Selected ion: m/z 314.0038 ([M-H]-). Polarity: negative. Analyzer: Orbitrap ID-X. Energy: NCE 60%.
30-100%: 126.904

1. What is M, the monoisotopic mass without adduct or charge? 315.0120
2. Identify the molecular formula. C12H14INO
3. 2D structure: N(C(=O)C1CCCC1)c1ccc(I)cc1
4. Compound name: N-(4-iodophenyl)cyclopentanecarboxamide
